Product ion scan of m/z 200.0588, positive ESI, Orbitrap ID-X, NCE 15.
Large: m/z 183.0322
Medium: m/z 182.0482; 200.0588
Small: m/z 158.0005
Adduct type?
[M+H]+
Neutral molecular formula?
C8H10ClN3O
Which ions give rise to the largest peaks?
183.0322 C8H8ClN2O+; 182.0482 C8H9ClN3+
Which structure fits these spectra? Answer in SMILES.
NCCNC(=O)c1ccc(Cl)cn1
Proper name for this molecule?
Lazabemide
